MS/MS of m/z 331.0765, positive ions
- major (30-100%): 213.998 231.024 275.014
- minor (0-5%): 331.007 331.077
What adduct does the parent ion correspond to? [M+H]+
Neutral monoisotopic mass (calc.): 330.0691
Predicted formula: C12H19BrN4O2
Product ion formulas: 275.014 C8H12BrN4O2+; 231.024 C7H12BrN4+; 213.998 C7H9BrN3+
Which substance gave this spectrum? tert-Butyl (3-((5-bromopyrimidin-2-yl)amino)propyl)carbamate
Can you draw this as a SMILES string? CC(C)(C)OC(=O)NCCCNc1ncc(Br)cn1
MS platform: Orbitrap ID-X
Energy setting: 15% (normalized)
